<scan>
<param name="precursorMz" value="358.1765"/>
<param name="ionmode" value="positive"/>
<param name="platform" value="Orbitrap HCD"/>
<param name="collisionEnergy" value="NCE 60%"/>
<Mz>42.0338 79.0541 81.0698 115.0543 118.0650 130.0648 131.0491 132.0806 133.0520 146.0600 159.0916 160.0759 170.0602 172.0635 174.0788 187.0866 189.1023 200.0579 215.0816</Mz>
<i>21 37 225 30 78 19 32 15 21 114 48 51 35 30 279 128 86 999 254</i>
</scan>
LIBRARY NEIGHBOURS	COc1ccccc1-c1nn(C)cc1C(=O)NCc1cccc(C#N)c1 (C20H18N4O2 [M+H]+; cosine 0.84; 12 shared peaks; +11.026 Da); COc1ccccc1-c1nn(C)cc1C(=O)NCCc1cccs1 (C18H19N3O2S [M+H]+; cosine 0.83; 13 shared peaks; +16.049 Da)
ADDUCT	[M+H]+
FORMULA	C19H23N3O4
PRECURSOR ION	C19H24N3O4+
FRAGMENTS	215.0816 C12H11N2O2+, 200.0579 C11H8N2O2+, 189.1023 C11H13N2O+, 187.0866 C11H11N2O+, 174.0788 C10H10N2O+, 159.0916 C10H11N2+, 81.0698 C6H9+, 79.0541 C6H7+
SMILES	c1ccc(OC)c(-c2nn(C)cc2C(=O)NC2CCC(C(=O)O)CC2)c1
